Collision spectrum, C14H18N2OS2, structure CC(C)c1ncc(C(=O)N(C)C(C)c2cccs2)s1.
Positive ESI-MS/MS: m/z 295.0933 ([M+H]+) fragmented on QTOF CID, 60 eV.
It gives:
# high [>30%]
112.022 113.030
# mid [5-30%]
111.027 128.053 86.007 169.043 77.039
